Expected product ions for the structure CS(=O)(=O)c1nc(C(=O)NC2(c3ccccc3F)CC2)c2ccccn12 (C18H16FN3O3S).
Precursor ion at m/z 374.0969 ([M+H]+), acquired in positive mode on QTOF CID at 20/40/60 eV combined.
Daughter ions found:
mz  Abundance
115.055  3
116.037  5
117.045  4
144.032  5
145.040  7
223.019  100
331.092  4
374.098  4
CCS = 187.6
